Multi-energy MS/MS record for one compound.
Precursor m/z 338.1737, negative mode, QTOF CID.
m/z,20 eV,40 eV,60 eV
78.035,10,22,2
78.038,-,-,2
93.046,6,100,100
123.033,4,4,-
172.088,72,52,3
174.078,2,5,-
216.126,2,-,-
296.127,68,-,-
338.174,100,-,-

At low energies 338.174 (C17H20N7O-) dominates the spectrum; 93.046 (C5H5N2-) does so at high energies.
{"adduct": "[M-H]-", "formula": "C17H21N7O", "smiles": "CCc1c(C(=O)NCc2nncn2C(C)C)cnn1-c1ccccn1", "name": "5-ethyl-N-{[4-(propan-2-yl)-4H-1,2,4-triazol-3-yl]methyl}-1-(pyridin-2-yl)-1H-pyrazole-4-carboxamide"}
